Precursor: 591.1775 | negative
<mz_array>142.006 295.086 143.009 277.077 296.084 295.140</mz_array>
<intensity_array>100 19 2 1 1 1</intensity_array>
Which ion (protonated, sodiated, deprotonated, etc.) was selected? [2M-H]-
Suggest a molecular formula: C14H17ClN2O3
Annotated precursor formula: C28H33Cl2N4O6-
Functional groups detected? amide, lactam, phenol, benzene ring, aryl chloride
In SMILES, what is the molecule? CCC1CC(C(=O)Nc2cccc(Cl)c2O)CC(=O)N1
Instrument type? Bruker timsTOF Pro 2
Which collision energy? 60 eV
CCS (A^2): 225.6
